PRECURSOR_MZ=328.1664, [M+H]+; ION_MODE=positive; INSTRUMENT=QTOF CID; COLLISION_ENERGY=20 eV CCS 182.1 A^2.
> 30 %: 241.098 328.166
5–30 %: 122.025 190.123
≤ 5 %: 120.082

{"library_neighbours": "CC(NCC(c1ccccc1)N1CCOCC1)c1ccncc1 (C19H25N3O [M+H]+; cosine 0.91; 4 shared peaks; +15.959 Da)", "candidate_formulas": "C9H23FN7O3P (+2.2 ppm), C18H21N3O3 (+2.5 ppm), C12H26ClN3O5 (+9.2 ppm); 36 CHNOPSFCl formulas within 10 ppm", "formula": "C18H21N3O3", "fragments": "241.098 C14H13N2O2+; 190.123 C12H16NO+; 122.025 C6H4NO2+; 120.082 C8H10N+", "smiles": "O=C(NC(CN1CCOCC1)c1ccccc1)c1ccc(O)nc1"}
